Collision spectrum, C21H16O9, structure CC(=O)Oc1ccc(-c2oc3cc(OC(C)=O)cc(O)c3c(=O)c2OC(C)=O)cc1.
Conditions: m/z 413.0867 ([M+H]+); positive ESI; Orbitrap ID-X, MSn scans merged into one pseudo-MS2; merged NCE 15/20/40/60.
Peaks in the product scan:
287.0551 (100)
371.0756 (72) C19H15O8+
329.0654 (34) C17H13O7+
413.0867 (7) C21H17O9+
153.0181 (4) C7H5O4+
43.0176 (3) C2H3O+
121.0283 (3) C7H5O2+
165.0181 (2)
